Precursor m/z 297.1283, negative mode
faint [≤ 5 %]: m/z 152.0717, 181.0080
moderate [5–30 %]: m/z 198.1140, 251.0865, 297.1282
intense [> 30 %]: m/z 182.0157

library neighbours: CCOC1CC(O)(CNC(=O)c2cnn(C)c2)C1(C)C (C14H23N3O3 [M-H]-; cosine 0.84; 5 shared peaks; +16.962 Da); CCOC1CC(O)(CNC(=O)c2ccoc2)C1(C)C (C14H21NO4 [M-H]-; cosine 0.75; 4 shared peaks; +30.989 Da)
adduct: [M-H]-
neutral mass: 298.1351
formula: C14H22N2O3S
fragments: 251.0865 C12H15N2O2S-, 198.1140 C10H16NO3-, 182.0157 C7H6N2O2S-, 181.0080 C7H5N2O2S-
groups: amide, alcohol
smiles: CCOC1CC(O)(CNC(=O)c2csnc2C)C1(C)C
name: N-[(3-ethoxy-1-hydroxy-2,2-dimethylcyclobutyl)methyl]-3-methyl-1,2-thiazole-4-carboxamide
instrument: Bruker timsTOF Pro 2
collision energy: 20 eV
ccs: 174.3
